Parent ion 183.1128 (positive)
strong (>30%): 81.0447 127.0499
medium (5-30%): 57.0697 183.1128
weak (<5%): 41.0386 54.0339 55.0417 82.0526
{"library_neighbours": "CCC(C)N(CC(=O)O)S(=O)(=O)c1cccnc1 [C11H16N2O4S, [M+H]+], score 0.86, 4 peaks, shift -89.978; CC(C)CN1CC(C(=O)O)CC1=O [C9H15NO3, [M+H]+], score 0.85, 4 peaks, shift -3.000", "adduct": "[M+H]+", "formula": "C9H14N2O2", "precursor_ion": "C9H15N2O2+", "fragments": "127.0499 C5H7N2O2+, 81.0447 C4H5N2+, 57.0697 C4H9+", "groups": "carboxylic acid, pyrazole", "smiles": "CC(C)(C)n1cc(CC(=O)O)cn1", "instrument": "Orbitrap ID-X", "collision_energy": "stepped or merged NCE 15/20/60"}
